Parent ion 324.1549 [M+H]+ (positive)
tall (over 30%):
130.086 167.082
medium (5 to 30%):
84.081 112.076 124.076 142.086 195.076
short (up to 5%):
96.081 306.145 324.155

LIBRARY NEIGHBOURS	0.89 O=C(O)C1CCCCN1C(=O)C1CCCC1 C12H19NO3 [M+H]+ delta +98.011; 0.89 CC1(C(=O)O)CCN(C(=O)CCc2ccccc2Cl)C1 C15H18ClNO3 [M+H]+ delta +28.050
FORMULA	C15H21N3O5
SMILES	CC1(C(=O)O)CCN(C(=O)C2CCC3(CC2)NC(=O)NC3=O)C1
INSTRUMENT	Orbitrap ID-X
COLLISION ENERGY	NCE 30%
